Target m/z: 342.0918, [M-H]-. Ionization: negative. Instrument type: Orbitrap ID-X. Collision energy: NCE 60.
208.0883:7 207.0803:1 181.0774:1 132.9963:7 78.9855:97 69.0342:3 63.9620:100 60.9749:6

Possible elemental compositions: C17H17N3O3S (0.0 ppm), C25H13NO (-1.9 ppm), C19H18ClNO3 (+4.5 ppm), C11H19ClF5NO3 (+5.0 ppm); 39 CHNOPSFCl formulas within 5 ppm. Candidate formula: C17H17N3O3S. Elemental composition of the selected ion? C17H16N3O3S-. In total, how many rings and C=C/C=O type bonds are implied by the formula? 11. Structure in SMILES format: CS(=O)(=O)CCC(=O)Nc1ccc(-n2cnc3ccccc32)cc1.
